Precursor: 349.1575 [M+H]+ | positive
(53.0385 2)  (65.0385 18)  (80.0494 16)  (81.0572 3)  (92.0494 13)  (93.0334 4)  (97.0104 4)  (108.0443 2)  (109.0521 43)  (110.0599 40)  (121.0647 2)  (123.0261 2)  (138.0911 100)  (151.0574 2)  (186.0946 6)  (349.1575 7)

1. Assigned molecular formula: C18H24N2O3S
2. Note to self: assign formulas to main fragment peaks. 138.0911 C8H12NO+, 110.0599 C6H8NO+, 109.0521 C6H7NO+, 80.0494 C5H6N+, 65.0385 C5H5+
3. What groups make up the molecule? alcohol; urea; benzene ring; thiophene
4. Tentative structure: C(CCO)(CCNC(=O)Nc1ccccc1OCC)c1cccs1
5. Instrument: Orbitrap ID-X, MSn scans merged into one pseudo-MS2
6. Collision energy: stepped or merged NCE 15/20/40/60
